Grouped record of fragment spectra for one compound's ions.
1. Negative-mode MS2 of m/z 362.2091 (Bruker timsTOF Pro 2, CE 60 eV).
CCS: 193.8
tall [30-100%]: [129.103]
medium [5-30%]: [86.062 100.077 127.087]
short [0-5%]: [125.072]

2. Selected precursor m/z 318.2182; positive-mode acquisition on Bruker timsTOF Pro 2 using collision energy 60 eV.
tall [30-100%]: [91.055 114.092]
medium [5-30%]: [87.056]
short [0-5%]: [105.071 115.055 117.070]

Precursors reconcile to 317.2109 from 362.2091 as [M+HCOO]-; 317.2109 from 318.2182 as [M+H]+.
- Candidate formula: C18H27N3O2
- Major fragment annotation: from the [M+HCOO]- precursor, 129.103 C6H13N2O-, 127.087 C6H11N2O-, 100.077 C5H10NO-, 86.062 C4H8NO-
- Proposed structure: C(CNC(=O)C(C)C)NC(=O)NC(c1ccccc1)C1CCC1
